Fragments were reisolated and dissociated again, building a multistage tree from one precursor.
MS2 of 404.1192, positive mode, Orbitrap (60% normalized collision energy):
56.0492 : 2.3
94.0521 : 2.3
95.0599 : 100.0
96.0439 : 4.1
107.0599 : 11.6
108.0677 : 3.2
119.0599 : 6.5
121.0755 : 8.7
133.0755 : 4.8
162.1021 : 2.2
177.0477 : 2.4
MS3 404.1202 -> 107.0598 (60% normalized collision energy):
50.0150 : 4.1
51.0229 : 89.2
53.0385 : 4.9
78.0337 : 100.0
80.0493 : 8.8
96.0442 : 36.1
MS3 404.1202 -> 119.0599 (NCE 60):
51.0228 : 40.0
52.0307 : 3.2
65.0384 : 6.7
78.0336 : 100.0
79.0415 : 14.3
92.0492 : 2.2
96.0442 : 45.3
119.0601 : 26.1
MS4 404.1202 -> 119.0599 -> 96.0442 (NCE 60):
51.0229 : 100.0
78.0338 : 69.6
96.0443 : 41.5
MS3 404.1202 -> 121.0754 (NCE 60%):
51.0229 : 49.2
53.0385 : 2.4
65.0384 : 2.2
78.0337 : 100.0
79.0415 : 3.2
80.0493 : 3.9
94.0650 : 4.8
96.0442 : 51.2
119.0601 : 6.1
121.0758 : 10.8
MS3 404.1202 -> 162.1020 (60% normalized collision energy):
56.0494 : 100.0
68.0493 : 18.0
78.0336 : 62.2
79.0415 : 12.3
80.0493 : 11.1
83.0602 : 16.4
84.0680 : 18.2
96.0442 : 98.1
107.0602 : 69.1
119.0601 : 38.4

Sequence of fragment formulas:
C18H22N5O2S2+ -(C12H15N3O2S2)-> C6H7N2+
C18H22N5O2S2+ -(C11H15N3O2S2)-> C7H7N2+
C18H22N5O2S2+ -(C11H13N3O2S2)-> C7H9N2+
C18H22N5O2S2+ -(C9H10N2O2S2)-> C9H12N3+
adduct: [M+H]+
formula: C18H21N5O2S2
name: 1-{[4-(1-ETHYL-1H-PYRAZOL-5-YL)THIOPHEN-2-YL]SULFONYL}-4-(PYRIDIN-2-YL)PIPERAZINE
smiles: CCn1nccc1-c1csc(S(=O)(=O)N2CCN(c3ccccn3)CC2)c1
